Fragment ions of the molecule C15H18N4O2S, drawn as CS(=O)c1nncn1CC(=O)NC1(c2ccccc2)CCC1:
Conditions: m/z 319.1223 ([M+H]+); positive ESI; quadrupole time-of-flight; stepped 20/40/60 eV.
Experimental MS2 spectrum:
strong (>30%): 103.0542 [C8H7+]
medium (5-30%): 189.0440 [C5H9N4O2S+] 149.0690 108.0441 [C6H6NO+] 91.0541 [C7H7+] 129.0707 [C10H9+] 174.0215 126.1286 91.0571 171.0335 [C5H7N4OS+] 174.0404 96.0361
